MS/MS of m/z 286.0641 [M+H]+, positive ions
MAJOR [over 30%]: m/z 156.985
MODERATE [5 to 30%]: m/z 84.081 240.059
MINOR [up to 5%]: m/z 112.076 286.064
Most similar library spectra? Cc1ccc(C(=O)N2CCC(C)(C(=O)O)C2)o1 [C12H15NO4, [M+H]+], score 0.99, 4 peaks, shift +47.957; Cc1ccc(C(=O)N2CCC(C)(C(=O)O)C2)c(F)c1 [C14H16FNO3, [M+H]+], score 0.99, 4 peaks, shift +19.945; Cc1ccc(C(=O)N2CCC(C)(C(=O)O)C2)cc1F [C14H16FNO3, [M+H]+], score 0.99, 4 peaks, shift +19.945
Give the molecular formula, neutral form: C13H13ClFNO3
Main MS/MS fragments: 240.059 C12H12ClFNO+; 156.985 C7H3ClFO+; 84.081 C5H10N+
Functional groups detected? carboxylic acid; amide; benzene ring; pyrrolidine; aryl fluoride; aryl chloride
Resolved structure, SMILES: CC1(C(=O)O)CCN(C(=O)c2ccc(Cl)cc2F)C1
Which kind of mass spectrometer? Orbitrap ID-X
Energy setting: NCE 30
